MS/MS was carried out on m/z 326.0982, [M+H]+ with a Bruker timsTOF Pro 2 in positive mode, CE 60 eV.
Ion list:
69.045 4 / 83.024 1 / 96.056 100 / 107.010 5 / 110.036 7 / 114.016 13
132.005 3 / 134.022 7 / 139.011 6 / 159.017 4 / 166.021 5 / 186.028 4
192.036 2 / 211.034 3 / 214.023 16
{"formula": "C12H10F3N7O", "smiles": "Cn1ncc(CNC(=O)c2cc3nccc(C(F)(F)F)n3n2)n1"}
